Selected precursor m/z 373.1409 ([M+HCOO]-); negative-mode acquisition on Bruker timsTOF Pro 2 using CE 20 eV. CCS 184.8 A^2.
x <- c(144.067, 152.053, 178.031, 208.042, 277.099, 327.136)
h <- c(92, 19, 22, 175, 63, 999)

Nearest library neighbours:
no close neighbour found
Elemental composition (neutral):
C15H21FN2O5
Assigned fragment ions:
327.136 C15H20FN2O5-, 277.099 C14H14FN2O3-, 208.042 C10H7FNO3-, 144.067 C6H10NO3-
Annotated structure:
COCCC(CO)NC(=O)NCc1cc(F)cc2c1OCOC2
